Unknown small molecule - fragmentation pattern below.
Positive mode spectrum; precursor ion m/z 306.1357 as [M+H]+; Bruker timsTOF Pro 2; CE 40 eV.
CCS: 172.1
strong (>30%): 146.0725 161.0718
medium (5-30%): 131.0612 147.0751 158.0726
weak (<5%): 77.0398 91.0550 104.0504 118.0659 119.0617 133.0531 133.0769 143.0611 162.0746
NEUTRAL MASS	305.1277
DIAGNOSTIC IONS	91.0550 = benzyl/tropylium; 77.0398 = phenyl
FORMULA	C17H15N5O
RDBE	13
SMILES	O=C1NCc2ccc(NCc3ncnn3-c3ccccc3)cc21
